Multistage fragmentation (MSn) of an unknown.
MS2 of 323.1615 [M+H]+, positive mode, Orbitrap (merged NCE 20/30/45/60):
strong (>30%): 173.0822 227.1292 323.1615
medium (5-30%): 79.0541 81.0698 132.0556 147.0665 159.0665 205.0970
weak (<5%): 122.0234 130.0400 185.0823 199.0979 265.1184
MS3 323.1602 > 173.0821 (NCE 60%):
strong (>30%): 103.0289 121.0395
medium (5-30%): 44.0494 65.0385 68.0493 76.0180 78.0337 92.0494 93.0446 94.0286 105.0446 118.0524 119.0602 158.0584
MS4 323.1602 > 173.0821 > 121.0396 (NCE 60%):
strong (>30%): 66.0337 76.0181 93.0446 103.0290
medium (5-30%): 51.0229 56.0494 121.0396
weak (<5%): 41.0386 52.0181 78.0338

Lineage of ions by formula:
C17H19N6O+ -(C8H10N2O)-> C9H9N4+
Q: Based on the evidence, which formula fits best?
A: C17H18N6O
Q: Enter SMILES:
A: c1cnc(OCC2CCCN(c3ncnc4ncccc34)C2)nc1
